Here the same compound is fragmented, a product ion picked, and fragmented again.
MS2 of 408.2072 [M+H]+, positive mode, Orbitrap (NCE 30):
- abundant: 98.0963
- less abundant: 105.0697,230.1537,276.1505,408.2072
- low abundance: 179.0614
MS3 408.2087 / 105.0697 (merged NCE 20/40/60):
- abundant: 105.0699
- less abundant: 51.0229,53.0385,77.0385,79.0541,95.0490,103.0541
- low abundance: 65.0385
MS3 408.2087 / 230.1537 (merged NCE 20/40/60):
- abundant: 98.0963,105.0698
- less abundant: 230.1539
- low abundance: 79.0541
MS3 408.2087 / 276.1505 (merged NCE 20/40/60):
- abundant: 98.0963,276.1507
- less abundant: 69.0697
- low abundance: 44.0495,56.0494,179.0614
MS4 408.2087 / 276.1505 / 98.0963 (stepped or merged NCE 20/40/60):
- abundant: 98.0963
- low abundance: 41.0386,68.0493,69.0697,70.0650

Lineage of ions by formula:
C24H27FN3O2+, minus C16H18FN3O2 gives C8H9+
C24H27FN3O2+, minus C9H7FN2O gives C15H20NO+
C24H27FN3O2+, minus C9H8O gives C15H19FN3O+, minus C9H7FN2O gives C6H12N+
Provide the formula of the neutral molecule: C24H26FN3O2. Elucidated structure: Cc1cccc(CC(=O)N2CCC(Cn3c(C)nc4cc(F)ccc4c3=O)CC2)c1.
